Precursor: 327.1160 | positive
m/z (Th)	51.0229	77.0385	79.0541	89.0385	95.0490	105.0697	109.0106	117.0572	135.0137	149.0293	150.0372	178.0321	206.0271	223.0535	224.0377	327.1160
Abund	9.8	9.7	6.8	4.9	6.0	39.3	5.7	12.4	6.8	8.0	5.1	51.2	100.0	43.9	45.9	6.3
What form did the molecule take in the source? [M+H]+. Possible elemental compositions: C18H18N2O2S (-0.5 ppm), C12H17F3N2O5 (-0.7 ppm), C16H20FO4P (+1.2 ppm), C13H18F4N2OS (+3.5 ppm), C20H19ClO2 (+4.2 ppm); 32 CHNOPSFCl formulas within 5 ppm. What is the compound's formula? C18H18N2O2S. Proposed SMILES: Cc1sc2ccn(C)c(=O)c2c1C(=O)NC(C)c1ccccc1. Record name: 2,5-DIMETHYL-4-OXO-N-(1-PHENYLETHYL)-4H,5H-THIENO[3,2-C]PYRIDINE-3-CARBOXAMIDE. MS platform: Orbitrap ID-X, MSn scans merged into one pseudo-MS2. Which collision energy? NCE 20/30/40/60 merged.
